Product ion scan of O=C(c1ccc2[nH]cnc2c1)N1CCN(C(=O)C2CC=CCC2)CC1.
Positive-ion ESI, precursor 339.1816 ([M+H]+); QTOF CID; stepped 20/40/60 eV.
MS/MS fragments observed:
strong (>30%): 145.040
medium (5-30%): 81.070 117.045 231.124 339.182
weak (<5%): 79.054 90.034
CCS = 189.2
